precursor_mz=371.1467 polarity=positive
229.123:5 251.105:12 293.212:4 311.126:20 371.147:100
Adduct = [M+Na]+
Formula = C19H24O6
Class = Prenol lipids / Sesquiterpenoids
Smiles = CC(=O)OC1CCC(C)C2(C)C(OC(C)=O)c3c(C)coc3C(=O)C12
Instrument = Orbitrap ID-X
Collision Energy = 20% (normalized)
